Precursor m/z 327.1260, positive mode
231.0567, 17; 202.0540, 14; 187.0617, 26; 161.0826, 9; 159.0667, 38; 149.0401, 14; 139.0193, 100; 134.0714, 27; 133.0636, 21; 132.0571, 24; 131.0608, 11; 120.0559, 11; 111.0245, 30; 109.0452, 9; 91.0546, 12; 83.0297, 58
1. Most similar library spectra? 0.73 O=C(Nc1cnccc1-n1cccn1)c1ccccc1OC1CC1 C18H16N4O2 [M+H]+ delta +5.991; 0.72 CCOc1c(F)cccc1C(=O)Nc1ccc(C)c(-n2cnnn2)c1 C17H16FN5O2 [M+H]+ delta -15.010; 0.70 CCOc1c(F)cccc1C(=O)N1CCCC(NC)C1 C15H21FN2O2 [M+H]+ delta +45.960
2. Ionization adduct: [M+H]+
3. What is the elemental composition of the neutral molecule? C17H15FN4O2
4. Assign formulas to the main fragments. 159.0667 C8H7N4+; 139.0193 C7H4FO2+; 83.0297 C5H4F+
5. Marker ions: 109.0452 = fluorobenzyl
6. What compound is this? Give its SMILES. CCOc1c(F)cccc1C(=O)Nc1cnccc1-n1cccn1
7. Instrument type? Bruker timsTOF Pro 2
8. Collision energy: 60 eV
9. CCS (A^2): 173.7
